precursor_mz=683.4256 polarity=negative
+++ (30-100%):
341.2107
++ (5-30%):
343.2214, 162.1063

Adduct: [2M-H]-
Formula: C18H26N6O
Fragments: 341.2107 C18H25N6O-
Smiles: Cc1n[nH]c(C2CN(C(=O)c3ccnn3CC(C)C)CC2C2CC2)n1
Instrument: Bruker timsTOF Pro 2
Collision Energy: 40 eV
Ccs: 267.9
